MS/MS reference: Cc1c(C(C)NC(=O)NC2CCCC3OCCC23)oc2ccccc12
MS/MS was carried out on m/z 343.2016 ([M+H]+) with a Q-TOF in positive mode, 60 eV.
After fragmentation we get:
mz_values = [159.0811,144.0573,141.0700,131.0857,131.0496,116.0620,115.0552,91.0548]
intensity_values = [97,66,20,44,82,32,34,100]
Collision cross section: 268.8
